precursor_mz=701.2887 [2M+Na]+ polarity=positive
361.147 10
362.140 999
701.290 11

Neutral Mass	339.1495
Formula	C18H18FN5O
Rdbe	12
Instrument	Bruker timsTOF Pro 2
Collision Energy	20/40/60 eV combined
Ccs	264.2
